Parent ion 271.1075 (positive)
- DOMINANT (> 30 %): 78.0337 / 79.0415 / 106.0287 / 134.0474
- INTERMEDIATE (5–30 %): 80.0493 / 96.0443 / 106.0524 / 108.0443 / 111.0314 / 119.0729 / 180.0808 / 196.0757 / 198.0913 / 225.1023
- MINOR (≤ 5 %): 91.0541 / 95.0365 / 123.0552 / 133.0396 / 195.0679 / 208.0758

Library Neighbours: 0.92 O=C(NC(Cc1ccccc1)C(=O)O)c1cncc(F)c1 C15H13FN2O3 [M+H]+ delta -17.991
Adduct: [M+H]+
Formula: C15H14N2O3
Precursor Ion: C15H15N2O3+
Fragments: 225.1023 C14H13N2O+, 134.0474 C7H6N2O+, 108.0443 C6H6NO+, 106.0524 C6H6N2+, 106.0287 C6H4NO+, 80.0493 C5H6N+, 79.0415 C5H5N+, 78.0337 C5H4N+
Neutral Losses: CH2O2 (formic acid (or H2O + CO)) to 225.1023
Diagnostic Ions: 91.0541 = benzyl/tropylium
Rdbe: 10
Smiles: O=C(NC(Cc1ccccc1)C(=O)O)c1cccnc1
Name: 3-phenyl-2-[(pyridin-3-yl)formamido]propanoic acid
Instrument: Orbitrap ID-X
Collision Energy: 60% (normalized)
